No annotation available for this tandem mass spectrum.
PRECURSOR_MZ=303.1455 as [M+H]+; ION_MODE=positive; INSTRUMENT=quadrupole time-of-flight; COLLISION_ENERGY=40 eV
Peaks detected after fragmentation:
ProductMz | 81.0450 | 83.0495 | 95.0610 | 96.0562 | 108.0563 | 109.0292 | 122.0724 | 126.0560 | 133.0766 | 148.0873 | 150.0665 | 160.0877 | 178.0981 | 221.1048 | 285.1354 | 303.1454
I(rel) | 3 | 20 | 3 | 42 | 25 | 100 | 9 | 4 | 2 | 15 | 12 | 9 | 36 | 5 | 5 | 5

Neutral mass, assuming [M+H]+: 303.1455 - 1.0073 = 302.1382 Da.
Within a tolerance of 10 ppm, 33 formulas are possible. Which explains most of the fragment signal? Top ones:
C15H18N4O3 +1.1 ppm, 100%
C13H23N2O4P -4.4 ppm, 100%
C9H19N8O2P +4.5 ppm, 100%
C13H17F3N4O +9.2 ppm, 100%
C11H14N10O +10.0 ppm, 100%
The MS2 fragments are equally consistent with C15H18N4O3 and with C11H14N10O; C15H18N4O3 is the formula (+1.1 ppm, RDBE 9).
Fragment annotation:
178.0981 C9H12N3O+, loss of C6H7NO2
150.0665 C7H8N3O+, loss of C8H11NO2
148.0873 C8H10N3+, loss of C7H9NO3
109.0292 C6H5O2+, loss of C9H14N4O
108.0563 C5H6N3+, loss of C10H13NO3
96.0562 C4H6N3+, loss of C11H13NO3
83.0495 C5H7O+, loss of C10H12N4O2
Spectrum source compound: Cc1ccoc1C(=O)NC1CCOCC1Nc1ccncn1, C15H18N4O3.
